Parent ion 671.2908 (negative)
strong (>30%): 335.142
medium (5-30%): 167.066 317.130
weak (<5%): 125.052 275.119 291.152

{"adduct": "[2M-H]-", "formula": "C17H21FN2O4", "fragments": "317.130 C17H18FN2O3-", "name": "1-{[(3-acetamido-4-fluorophenyl)carbamoyl]methyl}cyclohexane-1-carboxylic acid", "smiles": "CC(=O)Nc1cc(NC(=O)CC2(C(=O)O)CCCCC2)ccc1F", "instrument": "Bruker timsTOF Pro 2", "collision_energy": "20/40/60 eV combined", "ccs": "241.5"}
